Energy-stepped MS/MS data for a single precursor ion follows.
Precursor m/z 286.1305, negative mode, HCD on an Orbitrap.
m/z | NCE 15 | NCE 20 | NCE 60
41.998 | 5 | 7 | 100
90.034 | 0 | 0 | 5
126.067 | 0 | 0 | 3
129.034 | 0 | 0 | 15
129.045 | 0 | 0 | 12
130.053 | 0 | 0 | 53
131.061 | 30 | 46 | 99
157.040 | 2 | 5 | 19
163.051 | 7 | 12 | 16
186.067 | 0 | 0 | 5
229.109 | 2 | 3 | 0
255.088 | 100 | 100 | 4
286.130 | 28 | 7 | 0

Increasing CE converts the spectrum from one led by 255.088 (C13H11N4O2-) to one led by 41.998 (CNO-).
ADDUCT	[M-H]-
FORMULA	C14H17N5O2
SMILES	CNC(=O)NC1CN(C(=O)Cc2ccc3cn[nH]c3c2)C1
